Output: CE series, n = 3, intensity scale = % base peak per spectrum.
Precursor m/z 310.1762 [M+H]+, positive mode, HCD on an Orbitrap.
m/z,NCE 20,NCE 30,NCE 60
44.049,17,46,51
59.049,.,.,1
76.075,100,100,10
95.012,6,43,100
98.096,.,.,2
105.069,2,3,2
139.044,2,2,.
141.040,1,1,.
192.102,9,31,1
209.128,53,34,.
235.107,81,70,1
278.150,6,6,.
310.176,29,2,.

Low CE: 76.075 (C3H10NO+) most intense. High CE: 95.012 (C5H3O2+) most intense.
Which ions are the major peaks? 235.107 C12H15N2O3+, 209.128 C11H17N2O2+, 192.102 C11H14NO2+, 95.012 C5H3O2+, 76.075 C3H10NO+, 44.049 C2H6N+
Determine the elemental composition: C15H23N3O4
Structure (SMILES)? COCCNC(=O)NCC1CCN(C(=O)c2ccoc2)CC1
